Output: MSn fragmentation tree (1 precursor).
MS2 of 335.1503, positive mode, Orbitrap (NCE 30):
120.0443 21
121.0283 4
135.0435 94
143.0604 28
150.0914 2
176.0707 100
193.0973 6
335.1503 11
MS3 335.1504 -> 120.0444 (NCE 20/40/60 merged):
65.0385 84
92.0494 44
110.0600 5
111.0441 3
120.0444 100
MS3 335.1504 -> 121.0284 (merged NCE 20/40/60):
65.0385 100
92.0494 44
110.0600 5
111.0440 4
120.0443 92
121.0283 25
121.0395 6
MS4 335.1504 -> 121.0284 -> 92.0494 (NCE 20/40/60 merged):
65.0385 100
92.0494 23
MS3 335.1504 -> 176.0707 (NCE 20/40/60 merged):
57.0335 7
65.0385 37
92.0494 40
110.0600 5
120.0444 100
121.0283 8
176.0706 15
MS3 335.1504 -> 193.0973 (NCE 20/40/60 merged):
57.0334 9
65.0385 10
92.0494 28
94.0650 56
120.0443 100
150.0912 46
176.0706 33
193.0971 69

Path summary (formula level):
C19H19N4O2+ -(C12H13N3O)-> C7H6NO+
C19H19N4O2+ -(C9H9N3)-> C10H10NO2+
C19H19N4O2+ -(C9H6N2)-> C10H13N2O2+
adduct	[M+H]+
formula	C19H18N4O2
smiles	CCC(=O)Nc1ccc(C(=O)NN=Cc2c[nH]c3ccccc23)cc1
